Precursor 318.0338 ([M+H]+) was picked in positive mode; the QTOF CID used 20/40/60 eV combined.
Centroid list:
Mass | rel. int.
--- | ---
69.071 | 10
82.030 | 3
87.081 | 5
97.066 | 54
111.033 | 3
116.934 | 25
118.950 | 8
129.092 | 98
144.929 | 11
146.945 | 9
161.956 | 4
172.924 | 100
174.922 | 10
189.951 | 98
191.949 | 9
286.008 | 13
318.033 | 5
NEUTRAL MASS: 317.0263
PRECURSOR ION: C12H17BrNO4+
FRAGMENTS: 286.008 C11H13BrNO3+; 189.951 C5H5BrNO2+; 172.924 C5H2BrO2+; 144.929 C4H2BrO+; 129.092 C7H13O2+; 116.934 C3H2Br+; 97.066 C6H9O+; 69.071 C5H9+
NEUTRAL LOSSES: CH4O (methanol) to 286.008
FORMULA: C12H16BrNO4
RDBE: 5
GROUPS: ester; amide; methoxy; furan; aryl bromide
NAME: methyl 4-[(5-bromofuran-3-yl)formamido]-4-methylpentanoate
SMILES: COC(=O)CCC(C)(C)NC(=O)c1coc(Br)c1
